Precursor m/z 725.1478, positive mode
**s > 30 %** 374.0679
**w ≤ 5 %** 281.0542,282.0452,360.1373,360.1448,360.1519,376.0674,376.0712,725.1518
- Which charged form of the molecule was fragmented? [2M+Na]+
- Chemical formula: C17H13N5O2S
- Which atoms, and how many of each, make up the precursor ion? C34H26N10NaO4S2+
- Major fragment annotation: 374.0679 C17H13N5NaO2S+
- Instrument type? Bruker timsTOF Pro 2
- Energy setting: stepped 20/40/60 eV
- CCS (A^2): 253.9
